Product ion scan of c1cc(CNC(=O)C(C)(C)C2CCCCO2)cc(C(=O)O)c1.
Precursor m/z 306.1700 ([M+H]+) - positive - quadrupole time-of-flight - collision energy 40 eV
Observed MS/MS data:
127.113,100|135.045,61|85.065,41|71.050,15|109.102,7|67.055,6|
107.051,2|77.039,2|69.071,2
CCS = 173.8
